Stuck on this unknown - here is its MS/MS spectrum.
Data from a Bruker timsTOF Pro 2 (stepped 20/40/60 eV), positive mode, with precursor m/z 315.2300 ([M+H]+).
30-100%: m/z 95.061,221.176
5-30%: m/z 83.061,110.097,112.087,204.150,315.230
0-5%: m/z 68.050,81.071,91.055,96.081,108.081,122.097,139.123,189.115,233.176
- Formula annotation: C17H26N6
- Canonical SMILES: Cc1n[nH]cc1CN(Cc1nccn1C)C1CC12CCNCC2
